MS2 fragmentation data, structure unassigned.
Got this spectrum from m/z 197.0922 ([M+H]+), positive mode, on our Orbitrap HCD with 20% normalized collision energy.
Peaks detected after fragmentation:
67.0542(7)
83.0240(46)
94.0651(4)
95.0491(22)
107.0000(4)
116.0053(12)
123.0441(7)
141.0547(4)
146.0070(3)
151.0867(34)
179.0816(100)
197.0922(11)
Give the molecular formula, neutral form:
C9H12N2O3
Canonical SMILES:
Cc1noc(C2C(C(=O)O)C2(C)C)n1
